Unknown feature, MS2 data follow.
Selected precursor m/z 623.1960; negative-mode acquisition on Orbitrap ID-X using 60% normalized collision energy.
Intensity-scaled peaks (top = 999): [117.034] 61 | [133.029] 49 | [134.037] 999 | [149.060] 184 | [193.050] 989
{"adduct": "[M-H]-", "formula": "C29H36O15", "smiles": "c1(C=CC(=O)OCc2ccc(OC3OC(CO)C(O)C(O)C3O)cc2)ccc(OC2OC(CO)C(O)C(O)C2O)c(OC)c1", "name": "Bletilloside A"}
